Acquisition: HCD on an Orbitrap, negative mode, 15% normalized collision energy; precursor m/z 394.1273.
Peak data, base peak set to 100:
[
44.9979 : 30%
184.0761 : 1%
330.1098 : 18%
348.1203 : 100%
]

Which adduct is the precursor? [M+HCOO]-
What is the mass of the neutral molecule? 349.1290
Which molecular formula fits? C19H18F3NO2
Main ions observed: 348.1203 C19H17F3NO2-; 330.1098 C19H15F3NO-
What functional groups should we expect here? amide; alcohol; benzene ring; trifluoromethyl
Elucidated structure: O=C(NCC1(O)CCc2ccccc2C1)c1ccccc1C(F)(F)F
